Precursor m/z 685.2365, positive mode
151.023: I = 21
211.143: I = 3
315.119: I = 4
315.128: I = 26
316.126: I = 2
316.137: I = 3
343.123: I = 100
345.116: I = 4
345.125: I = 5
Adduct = [2M+H]+
Formula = C17H18N4O2S
Fragments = 315.128 C16H19N4OS+, 151.023 C8H7OS+
Smiles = O=C(Nc1ccc(N2CCNC(=O)C2)nc1)c1ccccc1SC
Instrument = Bruker timsTOF Pro 2
Collision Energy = 40 eV
Ccs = 256.4
